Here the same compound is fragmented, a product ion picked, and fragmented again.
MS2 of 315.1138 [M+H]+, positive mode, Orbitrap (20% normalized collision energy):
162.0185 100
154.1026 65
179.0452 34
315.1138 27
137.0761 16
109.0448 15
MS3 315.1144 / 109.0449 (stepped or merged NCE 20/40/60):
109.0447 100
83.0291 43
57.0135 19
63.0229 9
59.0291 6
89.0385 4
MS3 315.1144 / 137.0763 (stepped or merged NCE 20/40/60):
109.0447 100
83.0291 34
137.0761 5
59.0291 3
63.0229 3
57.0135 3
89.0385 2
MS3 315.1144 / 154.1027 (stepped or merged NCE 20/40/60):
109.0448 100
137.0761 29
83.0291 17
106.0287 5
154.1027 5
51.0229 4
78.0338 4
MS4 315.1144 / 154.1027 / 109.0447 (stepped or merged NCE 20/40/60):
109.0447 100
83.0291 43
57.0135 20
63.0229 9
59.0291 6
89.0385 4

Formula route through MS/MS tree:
C17H16FN2O3+, minus C10H10N2O3 gives C7H6F+
C17H16FN2O3+, minus C8H6N2O3 gives C9H10F+
C17H16FN2O3+, minus C8H3NO3 gives C9H13FN+, minus C2H7N gives C7H6F+
1. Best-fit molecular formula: C17H15FN2O3
2. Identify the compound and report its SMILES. CC(CNC(=O)c1cccc2[nH]c(=O)oc12)c1cccc(F)c1
